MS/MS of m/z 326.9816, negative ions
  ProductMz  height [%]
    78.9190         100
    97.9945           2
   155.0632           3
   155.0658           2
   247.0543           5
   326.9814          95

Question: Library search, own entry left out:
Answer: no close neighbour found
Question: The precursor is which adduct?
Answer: [M-H]-
Question: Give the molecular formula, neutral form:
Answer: C12H13BrN2O2S
Question: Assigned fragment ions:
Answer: 247.0543 C12H11N2O2S-; 78.9190 Br-
Question: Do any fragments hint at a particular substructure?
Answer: 78.9190 = bromide
Question: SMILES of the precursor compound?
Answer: CC(C)(C)c1csc(NC(=O)c2ccc(Br)o2)n1
Question: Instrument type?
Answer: Bruker timsTOF Pro 2
Question: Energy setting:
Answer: stepped 20/40/60 eV
Question: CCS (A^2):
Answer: 172.6
